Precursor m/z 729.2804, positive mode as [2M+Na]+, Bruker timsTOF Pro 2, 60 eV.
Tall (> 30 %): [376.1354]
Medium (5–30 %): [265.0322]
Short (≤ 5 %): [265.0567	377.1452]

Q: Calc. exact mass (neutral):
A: 353.1463
Q: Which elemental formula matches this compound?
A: C16H18F3N5O
Q: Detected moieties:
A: urea, pyridine, piperidine, trifluoromethyl
Q: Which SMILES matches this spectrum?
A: O=C(NCc1nnc2ccc(C(F)(F)F)cn12)N1CCCC2(CC2)C1
